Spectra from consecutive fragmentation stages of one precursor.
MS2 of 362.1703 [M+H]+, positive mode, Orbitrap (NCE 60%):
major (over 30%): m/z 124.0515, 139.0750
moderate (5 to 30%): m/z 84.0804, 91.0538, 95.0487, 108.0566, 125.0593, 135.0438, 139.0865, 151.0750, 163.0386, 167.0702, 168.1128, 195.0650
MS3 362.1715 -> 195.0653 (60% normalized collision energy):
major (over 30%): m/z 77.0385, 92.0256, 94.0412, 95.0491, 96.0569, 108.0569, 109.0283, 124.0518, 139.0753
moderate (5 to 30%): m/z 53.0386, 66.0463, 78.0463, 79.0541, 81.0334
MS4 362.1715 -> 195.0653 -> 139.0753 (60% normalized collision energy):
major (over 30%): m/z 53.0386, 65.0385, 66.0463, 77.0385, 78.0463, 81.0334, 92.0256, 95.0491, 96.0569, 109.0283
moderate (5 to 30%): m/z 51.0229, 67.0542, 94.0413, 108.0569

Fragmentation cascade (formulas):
C18H24N3O5+ -(C8H13N3O)-> C10H11O4+ -(C2O2)-> C8H11O2+
Formula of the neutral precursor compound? C18H23N3O5
Identified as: 2-(3,5-dimethoxyphenyl)-2-[3-(3-methyl-1,2,4-oxadiazol-5-yl)piperidin-1-yl]acetic acid
Compound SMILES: COc1cc(OC)cc(C(C(=O)O)N2CCCC(c3nc(C)no3)C2)c1
